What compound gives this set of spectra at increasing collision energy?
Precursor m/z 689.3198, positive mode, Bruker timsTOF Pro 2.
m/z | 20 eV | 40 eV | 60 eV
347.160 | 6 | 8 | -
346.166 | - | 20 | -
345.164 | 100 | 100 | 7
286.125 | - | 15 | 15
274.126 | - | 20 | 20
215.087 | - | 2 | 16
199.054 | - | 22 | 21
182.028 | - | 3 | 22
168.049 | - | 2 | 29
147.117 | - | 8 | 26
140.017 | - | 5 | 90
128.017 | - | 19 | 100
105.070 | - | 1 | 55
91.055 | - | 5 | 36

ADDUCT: [2M+H]+
FORMULA: C19H24N2O2S
SMILES: CC(=O)NCc1ccc(C(=O)NC(C)C(C)(C)c2ccccc2)s1
